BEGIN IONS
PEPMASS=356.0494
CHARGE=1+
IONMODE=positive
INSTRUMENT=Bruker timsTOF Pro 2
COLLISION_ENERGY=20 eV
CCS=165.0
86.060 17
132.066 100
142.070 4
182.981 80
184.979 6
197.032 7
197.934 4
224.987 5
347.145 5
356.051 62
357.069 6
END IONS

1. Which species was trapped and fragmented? [M+H]+
2. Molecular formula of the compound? C15H18BrNO4
3. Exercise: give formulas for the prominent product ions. 182.981 C8H8Br+, 132.066 C5H10NO3+, 86.060 C4H8NO+
4. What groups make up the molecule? carboxylic acid; amide; benzene ring; morpholine; aryl bromide
5. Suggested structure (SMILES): CC(CC(=O)N1CCOC(C(=O)O)C1)c1ccccc1Br
